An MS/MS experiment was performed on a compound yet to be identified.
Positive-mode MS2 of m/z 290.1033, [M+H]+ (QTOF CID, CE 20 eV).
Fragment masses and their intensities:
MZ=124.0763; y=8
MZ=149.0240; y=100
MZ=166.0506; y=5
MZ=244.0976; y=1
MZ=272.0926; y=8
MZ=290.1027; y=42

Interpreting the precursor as [M+H]+ gives M = 290.1033 - 1.0073, i.e. 289.0960 Da.
At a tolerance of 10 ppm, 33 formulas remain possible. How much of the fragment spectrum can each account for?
C8H15N7O3S +1.1 ppm, 100%
C15H15NO5 +3.5 ppm, 100%
C9H16N5O4P +7.0 ppm, 100%
C8H12FN7O4 +8.8 ppm, 100%
Candidate C15H15NO5 preferred (+3.5 ppm, RDBE 9); candidates such as C8H15N7O3S achieve the same coverage only with more heteroatom kinds.
Fragment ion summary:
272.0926 C15H14NO4+, loss of water (H2O)
166.0506 C8H8NO3+, loss of C7H8O2
149.0240 C8H5O3+, loss of C7H11NO2
124.0763 C7H10NO+, loss of C8H6O4
Fragment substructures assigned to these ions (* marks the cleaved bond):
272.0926 *C(=O)C1CC2CCC1N2C(=O)c1cccc2c1OCO2
166.0506 *C(=O)N1C2CCC1C(C(=O)O)C2
149.0240 *C(=O)c1cccc2c1OCO2
Correct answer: O=C(O)C1CC2CCC1N2C(=O)c1cccc2c1OCO2 with formula C15H15NO5
